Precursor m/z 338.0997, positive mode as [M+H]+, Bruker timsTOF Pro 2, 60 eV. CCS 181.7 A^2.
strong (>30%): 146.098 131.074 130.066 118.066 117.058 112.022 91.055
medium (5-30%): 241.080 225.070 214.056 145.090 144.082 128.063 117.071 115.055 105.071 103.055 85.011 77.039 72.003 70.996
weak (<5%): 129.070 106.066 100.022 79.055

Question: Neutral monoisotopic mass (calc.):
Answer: 337.0919
Question: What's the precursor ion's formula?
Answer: C15H20N3O2S2+
Question: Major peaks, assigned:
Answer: 146.098 C10H12N+, 131.074 C9H9N+, 130.066 C9H8N+
Question: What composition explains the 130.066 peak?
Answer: C9H8N+
Question: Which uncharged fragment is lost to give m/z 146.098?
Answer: C5H8N2O2S2
Question: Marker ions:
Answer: 91.055 = benzyl/tropylium
Question: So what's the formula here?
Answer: C15H19N3O2S2
Question: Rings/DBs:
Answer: 8
Question: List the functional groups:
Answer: aniline nitrogen; sulfonamide; benzene ring; thiazole
Question: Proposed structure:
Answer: Cc1csc(CNS(=O)(=O)c2ccc3c(c2)N(C)CCC3)n1
